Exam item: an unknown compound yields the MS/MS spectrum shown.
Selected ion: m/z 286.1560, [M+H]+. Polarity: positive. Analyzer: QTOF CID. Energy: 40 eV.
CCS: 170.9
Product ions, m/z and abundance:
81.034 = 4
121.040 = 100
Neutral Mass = 285.1477
Fragments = 121.040 C6H5N2O+, 81.034 C5H5O+
Formula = C16H19N3O2
Name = 2-(furan-2-yl)-4-methyl-N-(pyridin-3-yl)piperidine-1-carboxamide
Smiles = CC1CCN(C(=O)Nc2cccnc2)C(c2ccco2)C1
